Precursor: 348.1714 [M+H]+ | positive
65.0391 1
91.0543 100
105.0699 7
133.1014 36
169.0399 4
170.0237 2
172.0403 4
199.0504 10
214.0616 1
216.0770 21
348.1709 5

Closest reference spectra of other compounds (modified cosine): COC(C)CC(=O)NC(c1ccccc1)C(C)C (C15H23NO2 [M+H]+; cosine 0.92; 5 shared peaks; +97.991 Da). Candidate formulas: C21H21N3O2 (+2.2 ppm), C11H27F2N5OS2 (+4.7 ppm), C12H28F2N3O2PS (+9.6 ppm); 52 CHNOPSFCl formulas within 10 ppm. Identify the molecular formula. C21H21N3O2. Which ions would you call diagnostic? 91.0543 = benzyl/tropylium. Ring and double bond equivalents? 13. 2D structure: CC(C)C(NCc1nc2c(oc3ccccc32)c(=O)[nH]1)c1ccccc1. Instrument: Bruker timsTOF Pro 2. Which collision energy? stepped 20/40/60 eV. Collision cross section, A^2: 186.2.
